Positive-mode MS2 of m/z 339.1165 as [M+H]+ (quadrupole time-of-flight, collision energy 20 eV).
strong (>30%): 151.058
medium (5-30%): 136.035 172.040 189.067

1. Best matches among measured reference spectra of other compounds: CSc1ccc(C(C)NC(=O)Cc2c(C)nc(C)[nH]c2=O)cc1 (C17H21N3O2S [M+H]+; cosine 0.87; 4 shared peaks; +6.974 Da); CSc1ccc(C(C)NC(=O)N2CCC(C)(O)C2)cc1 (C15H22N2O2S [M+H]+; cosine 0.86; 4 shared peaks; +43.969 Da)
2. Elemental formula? C19H18N2O2S
3. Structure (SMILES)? CSc1ccccc1C(C)NC(=O)c1cc2ccccc2c(=O)[nH]1
